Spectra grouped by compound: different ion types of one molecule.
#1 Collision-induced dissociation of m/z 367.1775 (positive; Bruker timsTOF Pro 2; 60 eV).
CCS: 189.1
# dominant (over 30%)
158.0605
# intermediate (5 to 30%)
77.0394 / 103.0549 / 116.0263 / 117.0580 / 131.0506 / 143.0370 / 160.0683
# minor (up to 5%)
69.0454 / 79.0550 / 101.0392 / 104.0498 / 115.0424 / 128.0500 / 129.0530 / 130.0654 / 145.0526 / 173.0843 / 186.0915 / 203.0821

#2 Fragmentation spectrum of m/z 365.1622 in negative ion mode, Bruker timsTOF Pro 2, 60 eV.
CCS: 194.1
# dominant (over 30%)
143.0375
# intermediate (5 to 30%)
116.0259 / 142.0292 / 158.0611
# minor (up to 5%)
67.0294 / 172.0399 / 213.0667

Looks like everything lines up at 366.1702 from 367.1775 as [M+H]+; 366.1695 from 365.1622 as [M-H]- neutral.
- Molecular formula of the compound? C20H22N4O3
- Write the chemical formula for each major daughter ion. from the [M-H]- precursor, 158.0611 C10H8NO-; 142.0292 C9H4NO-
- Tentative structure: COc1ccc2c(C(=O)NC3CC(Cn4cccn4)CC3O)ccnc2c1
